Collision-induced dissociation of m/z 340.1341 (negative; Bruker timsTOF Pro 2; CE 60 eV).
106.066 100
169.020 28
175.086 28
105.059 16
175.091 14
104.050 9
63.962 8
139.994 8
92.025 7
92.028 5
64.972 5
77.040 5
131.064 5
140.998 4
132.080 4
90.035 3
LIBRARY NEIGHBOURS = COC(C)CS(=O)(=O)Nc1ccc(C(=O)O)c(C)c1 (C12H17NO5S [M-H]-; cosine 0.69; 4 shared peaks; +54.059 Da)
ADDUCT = [M-H]-
FORMULA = C15H23N3O4S
FRAGMENTS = 175.086 C10H11N2O-; 169.020 C7H7NO2S-; 104.050 C7H6N-
RDBE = 6
SMILES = CNS(=O)(=O)c1ccc(C(=O)NC(C)CN2CCOCC2)cc1
